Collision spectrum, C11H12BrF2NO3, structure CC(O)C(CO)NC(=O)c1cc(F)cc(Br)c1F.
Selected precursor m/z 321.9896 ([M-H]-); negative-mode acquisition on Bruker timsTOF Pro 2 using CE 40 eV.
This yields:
tall [30-100%]: 78.9196 [Br-] | medium [5-30%]: 86.0230 [C3H4NO2-], 84.0483 | short [0-5%]: 190.9301 [C6H2BrF2-], 86.0593 [C4H8NO-], 100.0414 [C4H6NO2-]
CCS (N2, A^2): 158.2
